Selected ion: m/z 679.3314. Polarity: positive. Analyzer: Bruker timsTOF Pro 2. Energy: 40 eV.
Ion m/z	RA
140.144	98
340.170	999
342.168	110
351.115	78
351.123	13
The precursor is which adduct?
[2M+H]+
Predicted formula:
C16H25N3O3S
Library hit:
5-(2-cyclopentylpyrrolidine-1-carbonyl)-2,4-dimethyl-1H-pyrrole-3-sulfonamide
Structure, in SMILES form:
Cc1[nH]c(C(=O)N2CCCC2C2CCCC2)c(C)c1S(N)(=O)=O
